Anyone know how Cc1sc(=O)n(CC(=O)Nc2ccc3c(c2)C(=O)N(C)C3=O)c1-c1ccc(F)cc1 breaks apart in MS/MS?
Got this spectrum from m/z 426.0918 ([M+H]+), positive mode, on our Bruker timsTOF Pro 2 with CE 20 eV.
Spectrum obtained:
mz|RelativeIntensity
194.0442|9
222.0390|100
224.0341|5
250.0340|69
252.0317|5
Collision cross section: 187.6
